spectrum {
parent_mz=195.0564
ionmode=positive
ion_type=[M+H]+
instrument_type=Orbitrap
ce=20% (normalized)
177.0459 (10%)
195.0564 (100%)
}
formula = C9H7FN2O2
neutral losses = H2O (water) to 177.0459
smiles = Cn1ncc2ccc(F)c(C(=O)O)c21
name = 6-fluoro-1-methyl-1H-indazole-7-carboxylic acid
